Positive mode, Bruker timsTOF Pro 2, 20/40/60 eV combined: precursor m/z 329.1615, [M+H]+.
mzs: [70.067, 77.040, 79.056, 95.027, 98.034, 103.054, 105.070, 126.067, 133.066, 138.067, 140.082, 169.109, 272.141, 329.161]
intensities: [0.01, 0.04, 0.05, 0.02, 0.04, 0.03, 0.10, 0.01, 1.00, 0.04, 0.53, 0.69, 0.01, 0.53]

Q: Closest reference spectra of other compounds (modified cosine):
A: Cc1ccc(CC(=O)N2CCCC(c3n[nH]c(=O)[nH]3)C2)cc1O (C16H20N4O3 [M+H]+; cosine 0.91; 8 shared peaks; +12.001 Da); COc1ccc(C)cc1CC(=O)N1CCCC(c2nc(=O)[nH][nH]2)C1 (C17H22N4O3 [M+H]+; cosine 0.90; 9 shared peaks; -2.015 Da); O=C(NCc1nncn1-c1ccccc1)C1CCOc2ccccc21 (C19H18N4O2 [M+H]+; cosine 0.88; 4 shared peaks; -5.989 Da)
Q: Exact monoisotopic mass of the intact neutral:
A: 328.1535
Q: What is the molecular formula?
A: C17H20N4O3
Q: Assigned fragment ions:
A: 169.109 C7H13N4O+; 140.082 C6H10N3O+; 133.066 C9H9O+; 105.070 C8H9+; 79.056 C6H7+
Q: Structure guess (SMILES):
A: O1CCc2cc(CC(=O)N3CCCC(c4nc(=O)[nH][nH]4)C3)ccc21
